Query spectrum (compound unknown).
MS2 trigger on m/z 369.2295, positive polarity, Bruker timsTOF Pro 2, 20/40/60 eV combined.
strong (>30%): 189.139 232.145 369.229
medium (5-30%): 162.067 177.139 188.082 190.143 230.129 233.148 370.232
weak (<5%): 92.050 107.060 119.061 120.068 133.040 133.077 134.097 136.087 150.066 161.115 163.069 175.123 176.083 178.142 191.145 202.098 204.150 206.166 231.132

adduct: [M+H]+
precursor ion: C21H29N4O2+
formula: C21H28N4O2
smiles: CC1CCN(c2ccc(CNC(=O)NC(CO)c3ccccc3)cn2)CC1
